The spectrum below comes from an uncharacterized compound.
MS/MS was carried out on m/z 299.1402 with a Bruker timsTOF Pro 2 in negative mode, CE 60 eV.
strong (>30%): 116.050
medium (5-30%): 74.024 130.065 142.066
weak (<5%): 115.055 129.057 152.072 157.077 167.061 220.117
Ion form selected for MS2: [M-H]-. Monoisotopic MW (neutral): 300.1474. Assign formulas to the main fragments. 152.072 C8H10NO2-, 142.066 C10H8N-, 130.065 C9H8N-, 116.050 C8H6N-, 74.024 C2H4NO2-. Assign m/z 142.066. C10H8N-. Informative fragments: 74.024 = glycinate. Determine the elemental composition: C17H20N2O3. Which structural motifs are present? carboxylic acid, amide, benzene ring, indole. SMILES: CC(C(=O)NC(Cc1c[nH]c2ccccc12)C(=O)O)C1CC1.
